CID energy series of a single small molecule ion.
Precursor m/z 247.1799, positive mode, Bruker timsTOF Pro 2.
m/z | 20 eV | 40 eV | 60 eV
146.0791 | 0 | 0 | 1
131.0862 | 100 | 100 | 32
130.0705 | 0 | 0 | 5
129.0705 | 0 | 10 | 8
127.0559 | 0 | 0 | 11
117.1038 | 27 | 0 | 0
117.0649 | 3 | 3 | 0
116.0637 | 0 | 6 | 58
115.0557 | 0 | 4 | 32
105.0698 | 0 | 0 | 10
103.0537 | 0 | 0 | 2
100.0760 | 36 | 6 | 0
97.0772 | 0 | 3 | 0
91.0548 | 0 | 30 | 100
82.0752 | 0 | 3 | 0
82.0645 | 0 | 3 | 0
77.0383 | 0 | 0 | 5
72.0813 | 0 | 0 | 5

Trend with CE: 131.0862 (C10H11+) dominant early, 91.0548 (C7H7+) dominant late.
Which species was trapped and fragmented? [M+H]+
Fragment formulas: 131.0862 C10H11+, 129.0705 C10H9+, 127.0559 C10H7+, 117.1038 C5H13N2O+, 116.0637 C9H8+, 115.0557 C9H7+, 100.0760 C5H10NO+, 91.0548 C7H7+
Suggest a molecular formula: C15H22N2O
Any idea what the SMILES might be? Cc1ccc2c(c1)C(NCC(C)(C)C(N)=O)CC2
